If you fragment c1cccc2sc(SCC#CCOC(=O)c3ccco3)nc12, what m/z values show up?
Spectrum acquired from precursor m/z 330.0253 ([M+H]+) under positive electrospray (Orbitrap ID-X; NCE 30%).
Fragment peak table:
strong (>30%): 218.0092 95.0126
medium (5-30%): 163.0389 186.0371 109.0106 174.0372
weak (<5%): 91.0541 185.0294 173.0294 142.0651 113.0232
